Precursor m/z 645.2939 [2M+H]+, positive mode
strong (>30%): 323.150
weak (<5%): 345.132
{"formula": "C18H18N4O2", "instrument": "Bruker timsTOF Pro 2", "collision_energy": "40 eV", "ccs": "248.4"}
